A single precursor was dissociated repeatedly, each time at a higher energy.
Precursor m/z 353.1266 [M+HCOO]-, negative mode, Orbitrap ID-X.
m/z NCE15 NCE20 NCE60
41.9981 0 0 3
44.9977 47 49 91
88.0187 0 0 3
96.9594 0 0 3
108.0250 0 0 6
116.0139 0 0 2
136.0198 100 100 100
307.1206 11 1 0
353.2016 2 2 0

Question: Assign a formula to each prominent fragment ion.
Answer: 307.1206 C14H16FN4O3-
Question: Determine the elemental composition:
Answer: C14H17FN4O3
Question: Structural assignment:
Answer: NCC1CN(C(=O)NCc2noc3ccc(F)cc23)CCO1
